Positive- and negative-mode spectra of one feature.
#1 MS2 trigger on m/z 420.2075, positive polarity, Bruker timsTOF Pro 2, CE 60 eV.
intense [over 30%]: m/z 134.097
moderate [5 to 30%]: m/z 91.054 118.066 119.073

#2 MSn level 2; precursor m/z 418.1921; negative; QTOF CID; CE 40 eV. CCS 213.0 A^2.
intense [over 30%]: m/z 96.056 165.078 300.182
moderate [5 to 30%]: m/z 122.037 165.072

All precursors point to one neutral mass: 419.2002 from 420.2075 as [M+H]+, 419.1994 from 418.1921 as [M-H]-.
- Formula: C20H29N5O3S
- Assign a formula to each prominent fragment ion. from the [M-H]- precursor, 300.182 C16H22N5O-, 165.078 C7H9N4O-, 122.037 C5H4N3O-, 96.056 C4H6N3-
- Annotation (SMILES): C(=O)(CN(C)Cc1ccccc1N(C)C)Nc1cc(C)nn1C1CCS(=O)(=O)C1
